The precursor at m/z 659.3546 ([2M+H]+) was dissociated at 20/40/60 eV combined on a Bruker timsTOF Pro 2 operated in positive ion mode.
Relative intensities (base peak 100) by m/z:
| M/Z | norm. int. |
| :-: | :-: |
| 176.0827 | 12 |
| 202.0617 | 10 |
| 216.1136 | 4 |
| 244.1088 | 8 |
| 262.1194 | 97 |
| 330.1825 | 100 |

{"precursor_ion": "C36H47N6O6+", "fragments": "330.1825 C18H24N3O3+; 262.1194 C13H16N3O3+; 176.0827 C9H10N3O+", "formula": "C18H23N3O3", "groups": "amide, benzene ring", "name": "2-(cyclopentyloxy)-N-[3-(5-methyl-1,3,4-oxadiazol-2-yl)phenyl]butanamide", "smiles": "C1CCC(OC(CC)C(=O)Nc2cccc(-c3nnc(C)o3)c2)C1"}
